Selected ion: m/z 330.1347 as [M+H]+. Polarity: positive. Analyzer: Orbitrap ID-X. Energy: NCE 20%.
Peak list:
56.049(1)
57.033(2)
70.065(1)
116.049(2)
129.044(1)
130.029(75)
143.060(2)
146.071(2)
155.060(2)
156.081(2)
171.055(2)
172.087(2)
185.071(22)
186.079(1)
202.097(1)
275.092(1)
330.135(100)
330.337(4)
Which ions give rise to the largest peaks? 185.071 C11H9N2O+; 130.029 C8H4NO+
Peak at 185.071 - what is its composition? C11H9N2O+
Loss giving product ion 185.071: C8H7N3
What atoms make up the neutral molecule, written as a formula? C19H15N5O
Ring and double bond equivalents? 15
Q: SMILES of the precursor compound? N#Cc1cccc(C(=O)N2CC(n3cc(-c4ccccc4)nn3)C2)c1
